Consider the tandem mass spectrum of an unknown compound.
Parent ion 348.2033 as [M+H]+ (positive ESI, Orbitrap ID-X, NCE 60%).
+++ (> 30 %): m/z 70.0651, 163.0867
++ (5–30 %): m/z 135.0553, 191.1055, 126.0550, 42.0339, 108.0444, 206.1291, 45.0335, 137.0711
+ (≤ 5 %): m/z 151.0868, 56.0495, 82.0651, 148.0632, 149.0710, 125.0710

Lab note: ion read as [M+H]+, so M = 348.2033 - 1.0073 = 347.1960 Da.
Against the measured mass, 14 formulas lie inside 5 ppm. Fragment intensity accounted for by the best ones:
C17H25N5O3 +0.8 ppm, 100%
C14H26FN5O4 -2.5 ppm, 58%
C12H26ClN9O +3.3 ppm, 63%
C11H26N9O2P +3.8 ppm, 100%
Tie-break: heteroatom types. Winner C17H25N5O3 (+0.8 ppm, RDBE 8); runner-up C11H26N9O2P needs more element kinds.
Going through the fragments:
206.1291 C11H16N3O+, loss of C6H10N2O2
163.0867 C9H11N2O+, loss of C8H15N3O2
137.0711 C7H9N2O+, loss of C10H17N3O2
135.0553 C7H7N2O+, loss of C10H19N3O2
126.0550 C6H8NO2+, loss of C11H18N4O
108.0444 C6H6NO+, loss of C11H20N4O2
70.0651 C4H8N+, loss of C13H18N4O3
45.0335 C2H5O+, loss of C15H21N5O2
42.0339 C2H4N+, loss of C15H22N4O3
Taken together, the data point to CCOC(C)c1noc(CN2CCN(c3cncc(OC)c3)CC2)n1 (C17H25N5O3).
